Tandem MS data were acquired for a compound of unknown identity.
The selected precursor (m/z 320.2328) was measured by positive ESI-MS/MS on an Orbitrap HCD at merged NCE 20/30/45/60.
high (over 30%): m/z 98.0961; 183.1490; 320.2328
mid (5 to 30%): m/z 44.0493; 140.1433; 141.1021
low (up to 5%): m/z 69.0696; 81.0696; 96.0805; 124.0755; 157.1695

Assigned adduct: [M+H]+. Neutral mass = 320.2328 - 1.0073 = 319.2255 Da.
Considering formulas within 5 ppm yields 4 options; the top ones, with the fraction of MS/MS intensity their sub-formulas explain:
C13H30ClN7 +1.3 ppm, 47%
C18H29N3O2 -1.4 ppm, 100%
C11H26FN9O +3.4 ppm, 100%
C11H29N9S -3.6 ppm, 47%
Tied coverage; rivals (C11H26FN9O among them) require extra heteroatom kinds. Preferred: C18H29N3O2, -1.4 ppm, RDBE 6.
Peak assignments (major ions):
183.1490 C10H19N2O+, loss of C8H11NO
141.1021 C7H13N2O+, loss of C11H17NO
140.1433 C9H18N+, loss of C9H12N2O2
98.0961 C6H12N+, loss of C12H18N2O2
44.0493 C2H6N+, loss of C16H24N2O2
Bond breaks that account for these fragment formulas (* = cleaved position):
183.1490 *C(=O)NCC1CCN(C(C)C)CC1
141.1021 *C(=O)NCC1CCN(*)CC1
140.1433 *CC1CCN(C(C)C)CC1
Pretty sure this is CC(C)N1CCC(CNC(=O)NCCOc2ccccc2)CC1 - formula checks out as C18H29N3O2.
